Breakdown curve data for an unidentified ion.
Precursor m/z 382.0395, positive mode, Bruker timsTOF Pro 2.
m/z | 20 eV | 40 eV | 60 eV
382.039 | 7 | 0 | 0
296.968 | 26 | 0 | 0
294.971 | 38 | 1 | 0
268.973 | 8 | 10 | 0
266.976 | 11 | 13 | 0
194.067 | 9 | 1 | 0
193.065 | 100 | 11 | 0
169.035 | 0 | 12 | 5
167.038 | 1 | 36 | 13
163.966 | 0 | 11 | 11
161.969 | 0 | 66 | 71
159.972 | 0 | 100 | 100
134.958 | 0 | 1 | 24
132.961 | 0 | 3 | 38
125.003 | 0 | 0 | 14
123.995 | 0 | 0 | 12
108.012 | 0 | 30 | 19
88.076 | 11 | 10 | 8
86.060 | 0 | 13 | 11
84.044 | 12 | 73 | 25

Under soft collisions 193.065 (C6H13N2O3S+) leads; under hard collisions 159.972 (C6H4Cl2N+) leads.
{"adduct": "[M+H]+", "fragments": "294.971 C9H9Cl2N2O3S+; 266.976 C8H9Cl2N2O2S+; 193.065 C6H13N2O3S+; 159.972 C6H4Cl2N+; 123.995 C6H3ClN+; 108.012 C2H6NO2S+; 88.076 C4H10NO+; 86.060 C4H8NO+", "formula": "C13H17Cl2N3O4S", "smiles": "CN(CC(=O)Nc1c(Cl)cccc1Cl)S(=O)(=O)N1CCOCC1"}
